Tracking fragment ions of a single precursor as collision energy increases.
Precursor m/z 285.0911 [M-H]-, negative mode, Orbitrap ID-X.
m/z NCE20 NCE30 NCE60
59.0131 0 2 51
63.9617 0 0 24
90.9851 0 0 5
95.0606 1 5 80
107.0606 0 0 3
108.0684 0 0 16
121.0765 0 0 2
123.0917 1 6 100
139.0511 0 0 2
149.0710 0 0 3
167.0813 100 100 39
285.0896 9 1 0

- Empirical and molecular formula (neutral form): C12H18N2O4S
- Candidate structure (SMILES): Cc1nn(C2CCS(=O)(=O)C2)c(C)c1CCC(=O)O
